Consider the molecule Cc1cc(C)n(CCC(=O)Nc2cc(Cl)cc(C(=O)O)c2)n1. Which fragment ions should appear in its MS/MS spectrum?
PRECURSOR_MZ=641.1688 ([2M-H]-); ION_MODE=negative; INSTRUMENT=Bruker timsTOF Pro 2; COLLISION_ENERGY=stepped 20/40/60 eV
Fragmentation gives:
* 95.0619[7] (C5H7N2-)
* 180.0219[4] (C9H7ClNO-)
* 240.1144[6] (C14H14N3O-)
* 276.0913[33] (C14H15ClN3O-)
* 320.0816[100] (C15H15ClN3O3-)
